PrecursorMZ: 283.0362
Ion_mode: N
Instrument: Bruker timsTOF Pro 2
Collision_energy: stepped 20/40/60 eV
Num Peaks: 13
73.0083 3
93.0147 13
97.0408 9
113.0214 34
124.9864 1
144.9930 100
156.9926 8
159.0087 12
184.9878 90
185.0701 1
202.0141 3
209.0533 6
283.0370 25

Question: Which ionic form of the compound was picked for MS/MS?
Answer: [M-H]-
Question: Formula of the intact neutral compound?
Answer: C12H10F2N2O2S
Question: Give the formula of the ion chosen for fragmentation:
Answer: C12H9F2N2O2S-
Question: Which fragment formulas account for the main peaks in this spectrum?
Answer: 184.9878 C8H3F2OS-; 159.0087 C7H5F2S-; 144.9930 C6H3F2S-; 113.0214 C6H3F2-; 93.0147 C6H2F-
Question: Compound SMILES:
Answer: Cc1cc(NC(=O)CSc2ccc(F)c(F)c2)on1
